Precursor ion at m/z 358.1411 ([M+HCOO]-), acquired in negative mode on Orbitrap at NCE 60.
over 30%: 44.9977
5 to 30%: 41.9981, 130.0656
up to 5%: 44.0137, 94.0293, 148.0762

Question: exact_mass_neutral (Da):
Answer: 313.1426
Question: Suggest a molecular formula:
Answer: C17H19N3O3
Question: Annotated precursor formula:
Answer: C18H20N3O5-
Question: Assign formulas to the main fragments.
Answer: 148.0762 C9H10NO-, 130.0656 C9H8N-, 41.9981 CNO-
Question: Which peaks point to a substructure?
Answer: 41.9981 = cyanate
Question: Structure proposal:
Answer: COc1cc(CNC(=O)NC2c3ccccc3CC2O)ccn1
